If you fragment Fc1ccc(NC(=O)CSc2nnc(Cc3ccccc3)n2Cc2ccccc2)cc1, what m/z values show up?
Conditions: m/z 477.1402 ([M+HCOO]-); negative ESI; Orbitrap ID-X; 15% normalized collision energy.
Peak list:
182.0080;5, 267.1045;19, 320.0856;46, 431.1349;100
